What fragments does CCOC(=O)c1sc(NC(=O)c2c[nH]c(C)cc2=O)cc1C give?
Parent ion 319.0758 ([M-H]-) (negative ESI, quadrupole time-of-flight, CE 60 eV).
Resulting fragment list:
short (below 5%): [94.982; 70.995]
medium (5-30%): [138.001; 111.013; 110.990; 108.045]
tall (above 30% of base peak): [110.006; 82.995]
